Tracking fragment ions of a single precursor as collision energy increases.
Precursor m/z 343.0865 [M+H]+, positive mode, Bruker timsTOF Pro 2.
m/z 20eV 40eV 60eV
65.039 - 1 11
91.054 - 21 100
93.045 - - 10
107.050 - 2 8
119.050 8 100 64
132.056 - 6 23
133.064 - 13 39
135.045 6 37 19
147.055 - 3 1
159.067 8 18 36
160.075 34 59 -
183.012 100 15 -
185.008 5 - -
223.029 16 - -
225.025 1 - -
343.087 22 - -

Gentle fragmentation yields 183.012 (C8H7O3S+) as the main ion, while stronger fragmentation makes 91.054 (C7H7+) the main ion.
{"fragments": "183.012 C8H7O3S+, 159.067 C8H7N4+, 119.050 C8H7O+, 93.045 C5H5N2+, 91.054 C7H7+, 65.039 C5H5+", "formula": "C16H14N4O3S", "name": "N-[2-(1H-pyrazol-1-yl)pyridin-3-yl]-2,3-dihydro-1-benzofuran-5-sulfonamide", "smiles": "O=S(=O)(Nc1cccnc1-n1cccn1)c1ccc2c(c1)CCO2"}
